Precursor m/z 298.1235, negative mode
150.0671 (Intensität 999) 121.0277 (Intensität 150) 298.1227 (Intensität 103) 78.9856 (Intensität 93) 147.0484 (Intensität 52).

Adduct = [M-H]-
Formula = C13H21N3O3S
Fragments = 150.0671 C7H8N3O-, 147.0484 C6H11O2S-, 78.9856 CH3O2S-
Smiles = C(C)Cc1cc(NC(=O)CS(=O)(=O)C2CCCC2)n[nH]1
Instrument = Bruker timsTOF Pro 2
Collision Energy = 20/40/60 eV combined
Ccs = 174.0
